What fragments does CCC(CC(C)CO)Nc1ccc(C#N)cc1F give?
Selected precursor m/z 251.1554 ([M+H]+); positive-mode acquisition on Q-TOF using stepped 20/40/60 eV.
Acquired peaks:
abundant	97.1014 [C7H13+] 137.0517 [C7H6FN2+]
less abundant	62.0152 69.0717 [C5H9+] 83.0303 90.0353 90.0446 110.0409 [C6H5FN+] 115.1111 [C7H15O+] 117.0464 118.0687 177.0818 [C10H10FN2+]
CCS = 160.0
